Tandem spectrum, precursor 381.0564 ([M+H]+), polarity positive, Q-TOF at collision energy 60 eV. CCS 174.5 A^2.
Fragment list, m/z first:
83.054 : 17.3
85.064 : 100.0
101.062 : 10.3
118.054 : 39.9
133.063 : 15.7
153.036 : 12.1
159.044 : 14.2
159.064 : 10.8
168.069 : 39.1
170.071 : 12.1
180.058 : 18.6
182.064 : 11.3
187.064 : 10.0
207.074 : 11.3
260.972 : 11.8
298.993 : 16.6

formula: C15H17BrN4O3
smiles: n1(-c2ccc(Br)cc2NC(=O)C(OC)C2CCOC2)cncn1
